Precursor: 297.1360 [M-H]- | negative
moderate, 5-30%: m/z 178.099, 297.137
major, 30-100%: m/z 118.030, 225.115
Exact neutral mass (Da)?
298.1430
Formulas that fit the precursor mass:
C8H20ClFN8O (0.0 ppm), C16H18N4O2 (+1.0 ppm), C16H26OS2 (+2.6 ppm), C14H23N2O3P (-4.5 ppm), C11H18F4N4O (+5.4 ppm); 27 CHNOPSFCl formulas within 10 ppm
Molecular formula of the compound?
C16H18N4O2
double_bond_equivalents:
10
Enter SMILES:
CC(Oc1ccc(C#N)cc1)C(=O)Nc1cc(C(C)C)n[nH]1
Which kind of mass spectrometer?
Bruker timsTOF Pro 2
Energy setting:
20 eV
Collision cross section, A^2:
178.1
